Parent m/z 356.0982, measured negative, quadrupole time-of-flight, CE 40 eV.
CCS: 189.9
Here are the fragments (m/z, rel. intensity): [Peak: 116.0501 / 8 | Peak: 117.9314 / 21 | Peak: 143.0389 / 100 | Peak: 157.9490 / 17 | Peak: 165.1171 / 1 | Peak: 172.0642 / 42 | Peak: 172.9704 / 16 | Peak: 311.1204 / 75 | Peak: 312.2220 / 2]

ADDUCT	[M-H]-
FORMULA	C15H24BrN3O2
SMILES	CCc1n[nH]c(C(=O)NC(CCO)C2CCCCC2)c1Br
